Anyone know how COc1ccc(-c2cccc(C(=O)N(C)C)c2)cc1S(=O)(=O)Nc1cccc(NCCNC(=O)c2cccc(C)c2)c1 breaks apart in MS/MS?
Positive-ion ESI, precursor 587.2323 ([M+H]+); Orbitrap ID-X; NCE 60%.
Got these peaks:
65.038 = 29
91.054 = 143 C7H7+
93.057 = 29 C6H7N+
106.065 = 24 C7H8N+
109.064 = 112 C7H9O+
119.049 = 756 C8H7O+
121.076 = 401 C7H9N2+
133.076 = 538 C8H9N2+
134.084 = 602 C8H10N2+
162.091 = 999 C10H12NO+
251.118 = 44 C16H15N2O+
252.126 = 24
